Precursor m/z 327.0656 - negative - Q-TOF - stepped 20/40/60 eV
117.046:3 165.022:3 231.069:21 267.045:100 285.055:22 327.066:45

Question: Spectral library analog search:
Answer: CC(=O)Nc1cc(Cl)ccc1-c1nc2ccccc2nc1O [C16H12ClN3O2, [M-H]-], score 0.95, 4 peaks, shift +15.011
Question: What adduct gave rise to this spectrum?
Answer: [M-H]-
Question: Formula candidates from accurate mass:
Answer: C16H13ClN4O2 (+0.5 ppm), C11H18FO8P (+1.7 ppm), C16H21ClOS2 (+2.0 ppm), C18H13FO5 (-5.6 ppm), C8H18Cl2N8S (-7.1 ppm); 92 CHNOPSFCl formulas within 10 ppm
Question: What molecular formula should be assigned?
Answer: C16H13ClN4O2
Question: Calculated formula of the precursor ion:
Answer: C16H12ClN4O2-
Question: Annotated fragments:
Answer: 285.055 C14H10ClN4O-, 267.045 C14H8ClN4-
Question: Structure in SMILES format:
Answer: CC(=O)Nc1cc(Cl)ccc1NC(=O)c1cccc2cn[nH]c12
